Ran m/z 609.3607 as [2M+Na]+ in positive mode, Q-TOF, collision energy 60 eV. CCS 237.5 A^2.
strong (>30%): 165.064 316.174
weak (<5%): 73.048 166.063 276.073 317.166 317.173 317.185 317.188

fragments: 316.174 C14H23N5NaO2+; 165.064 C6H10N2NaO2+
formula: C14H23N5O2
rdbe: 6
groups: amide, urea, pyrrolidine, pyrazole
smiles: CC(NC(=O)N1CCC(c2cnn(C)c2)C1)C(=O)N(C)C
